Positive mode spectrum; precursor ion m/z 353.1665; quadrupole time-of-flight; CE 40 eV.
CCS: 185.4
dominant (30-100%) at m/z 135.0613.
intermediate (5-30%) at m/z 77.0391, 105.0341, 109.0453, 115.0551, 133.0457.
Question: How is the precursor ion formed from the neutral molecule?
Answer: [M+H]+
Question: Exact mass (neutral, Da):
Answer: 352.1587
Question: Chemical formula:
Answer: C21H21FN2O2
Question: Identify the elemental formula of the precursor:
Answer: C21H22FN2O2+
Question: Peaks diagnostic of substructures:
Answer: 109.0453 = fluorobenzyl; 77.0391 = phenyl
Question: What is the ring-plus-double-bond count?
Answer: 12
Question: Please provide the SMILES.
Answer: N1(C(=O)c2ccccc2)CCN(C(=O)C2(c3ccc(F)cc3)CC2)CC1
